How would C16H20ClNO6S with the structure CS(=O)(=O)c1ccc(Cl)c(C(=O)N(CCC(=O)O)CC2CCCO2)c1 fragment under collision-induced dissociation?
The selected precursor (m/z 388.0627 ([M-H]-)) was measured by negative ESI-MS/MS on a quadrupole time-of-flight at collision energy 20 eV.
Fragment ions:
```text
mz 388.0633, rel_int 1000, label C16H19ClNO6S-
mz 316.0426, rel_int 976, label C13H15ClNO4S-
mz 188.9790, rel_int 607, label C7H6ClO2S-
mz 352.0863, rel_int 139, label C16H18NO6S-
```
